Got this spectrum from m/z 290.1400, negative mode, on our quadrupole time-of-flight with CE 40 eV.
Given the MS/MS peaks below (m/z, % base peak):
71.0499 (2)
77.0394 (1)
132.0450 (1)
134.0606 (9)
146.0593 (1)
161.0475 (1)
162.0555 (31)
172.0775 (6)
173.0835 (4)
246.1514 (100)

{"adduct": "[M-H]-", "formula": "C16H21NO4", "smiles": "CC(C)COC1CCN(C(=O)c2ccc(C(=O)O)cc2)C1"}
